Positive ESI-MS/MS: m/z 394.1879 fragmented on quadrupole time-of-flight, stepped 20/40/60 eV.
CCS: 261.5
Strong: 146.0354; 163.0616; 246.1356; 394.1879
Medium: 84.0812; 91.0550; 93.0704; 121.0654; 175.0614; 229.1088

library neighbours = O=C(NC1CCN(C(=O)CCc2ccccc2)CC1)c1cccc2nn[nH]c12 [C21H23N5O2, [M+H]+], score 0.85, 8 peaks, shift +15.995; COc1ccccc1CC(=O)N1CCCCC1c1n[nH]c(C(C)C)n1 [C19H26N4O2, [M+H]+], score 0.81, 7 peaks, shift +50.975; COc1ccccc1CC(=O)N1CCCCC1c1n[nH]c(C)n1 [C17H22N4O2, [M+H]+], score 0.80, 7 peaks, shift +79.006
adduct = [M+H]+
neutral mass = 393.1801
formula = C21H23N5O3
groups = amide, methoxy, benzene ring, piperidine, imidazole, pyrimidine
smiles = COc1ccccc1CC(=O)N1CCC(NC(=O)c2cn3cccnc3n2)CC1
name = N-{1-[2-(2-methoxyphenyl)acetyl]piperidin-4-yl}imidazo[1,2-a]pyrimidine-2-carboxamide
